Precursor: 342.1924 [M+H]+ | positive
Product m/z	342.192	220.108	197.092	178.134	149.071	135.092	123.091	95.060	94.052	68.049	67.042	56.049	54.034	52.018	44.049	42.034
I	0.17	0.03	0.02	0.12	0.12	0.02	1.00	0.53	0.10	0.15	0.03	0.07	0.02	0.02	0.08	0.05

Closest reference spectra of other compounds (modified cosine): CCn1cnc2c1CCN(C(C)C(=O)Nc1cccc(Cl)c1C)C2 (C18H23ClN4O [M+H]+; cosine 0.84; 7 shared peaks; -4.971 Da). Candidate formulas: C18H23N5O2 (-0.2 ppm), C9H25FN9O2P (-0.5 ppm), C15H27ClF3N3 (+1.7 ppm); 16 CHNOPSFCl formulas within 5 ppm. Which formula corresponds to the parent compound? C18H23N5O2. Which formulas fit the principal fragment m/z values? 178.134 C10H16N3+, 149.071 C8H9N2O+, 123.091 C7H11N2+, 95.060 C5H7N2+, 94.052 C5H6N2+, 68.049 C4H6N+, 56.049 C3H6N+, 44.049 C2H6N+. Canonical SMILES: CCn1cnc2c1CCN(C(C)C(=O)Nc1ccc(C(N)=O)cc1)C2. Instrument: Orbitrap ID-X, MSn scans merged into one pseudo-MS2. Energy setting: NCE 20/30/40/60 merged.
